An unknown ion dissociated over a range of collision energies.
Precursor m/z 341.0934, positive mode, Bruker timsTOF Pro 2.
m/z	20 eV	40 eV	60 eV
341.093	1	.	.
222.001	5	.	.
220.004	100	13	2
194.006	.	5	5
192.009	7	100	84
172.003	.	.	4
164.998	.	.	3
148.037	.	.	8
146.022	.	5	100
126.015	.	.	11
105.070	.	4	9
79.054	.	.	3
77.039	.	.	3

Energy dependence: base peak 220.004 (C8H5F3NOS+) at low CE -> 146.022 (C6H3F3N+) at high CE.
Adduct	[M+H]+
Fragments	220.004 C8H5F3NOS+; 192.009 C7H5F3NS+; 146.022 C6H3F3N+; 126.015 C6H2F2N+
Formula	C16H15F3N2OS
Smiles	O=C(CSc1ccc(C(F)(F)F)cn1)NCCc1ccccc1
Name	N-(2-phenylethyl)-2-{[5-(trifluoromethyl)pyridin-2-yl]sulfanyl}acetamide
